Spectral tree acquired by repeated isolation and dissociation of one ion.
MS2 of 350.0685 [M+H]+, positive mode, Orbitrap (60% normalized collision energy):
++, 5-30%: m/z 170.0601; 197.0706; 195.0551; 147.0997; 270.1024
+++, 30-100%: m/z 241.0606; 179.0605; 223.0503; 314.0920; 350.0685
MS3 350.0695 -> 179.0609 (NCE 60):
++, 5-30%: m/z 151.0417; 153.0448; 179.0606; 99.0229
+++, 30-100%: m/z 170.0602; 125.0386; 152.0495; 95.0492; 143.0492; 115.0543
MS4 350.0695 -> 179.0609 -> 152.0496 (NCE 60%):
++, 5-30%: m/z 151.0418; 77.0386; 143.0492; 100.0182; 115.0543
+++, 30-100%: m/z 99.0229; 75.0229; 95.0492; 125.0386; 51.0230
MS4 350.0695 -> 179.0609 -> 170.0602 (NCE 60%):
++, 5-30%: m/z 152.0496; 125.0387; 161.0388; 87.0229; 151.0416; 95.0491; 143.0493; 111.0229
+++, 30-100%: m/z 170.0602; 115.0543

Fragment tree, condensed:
C19H13ClN3O2+ -(C7H6ClNO2)-> C12H7N2+ -(CHN)-> C11H6N+
FORMULA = C19H12ClN3O2
SMILES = O=C(O)c1ccc2c(c1)nc(Nc1cccc(Cl)c1)c1ccncc12
NAME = Silmitasertib
